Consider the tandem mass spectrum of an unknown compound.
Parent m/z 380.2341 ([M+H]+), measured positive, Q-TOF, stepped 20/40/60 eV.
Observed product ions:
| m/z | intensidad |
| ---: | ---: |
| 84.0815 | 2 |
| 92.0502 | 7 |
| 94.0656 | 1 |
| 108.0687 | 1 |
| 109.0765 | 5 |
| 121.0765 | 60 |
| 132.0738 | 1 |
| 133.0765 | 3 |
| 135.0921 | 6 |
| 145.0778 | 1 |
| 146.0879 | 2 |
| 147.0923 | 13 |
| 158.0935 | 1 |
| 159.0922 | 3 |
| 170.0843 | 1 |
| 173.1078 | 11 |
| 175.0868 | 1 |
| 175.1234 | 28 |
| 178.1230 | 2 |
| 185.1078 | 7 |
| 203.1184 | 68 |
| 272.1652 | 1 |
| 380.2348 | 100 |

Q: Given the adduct [M+H]+, what is the neutral mass? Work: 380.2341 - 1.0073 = 379.2268 Da.
Of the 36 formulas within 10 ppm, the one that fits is C23H29N3O2 (+2.2 ppm, RDBE 11).
Formulas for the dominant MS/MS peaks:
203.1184 C12H15N2O+, loss of C11H15NO
185.1078 C12H13N2+, loss of C11H17NO2
175.1234 C11H15N2+, loss of C12H15NO2
173.1078 C11H13N2+, loss of C12H17NO2
147.0923 C9H11N2+, loss of C14H19NO2
135.0921 C8H11N2+, loss of C15H19NO2
121.0765 C7H9N2+, loss of C16H21NO2
109.0765 C6H9N2+, loss of C17H21NO2
92.0502 C6H6N+, loss of C17H24N2O2
Interpreted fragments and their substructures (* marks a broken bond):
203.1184 *C(=O)C1CCN(c2ccc(C)cn2)CC1
175.1234 *C1CCN(c2ccc(C)cn2)CC1
173.1078 *C1CCN(c2ccc(C)cn2)CC1
109.0765 *N(*)c1ccc(C)cn1
Candidate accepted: Cc1ccc(N2CCC(C(=O)N3CCC(Oc4ccccc4)CC3)CC2)nc1, C23H29N3O2.
Some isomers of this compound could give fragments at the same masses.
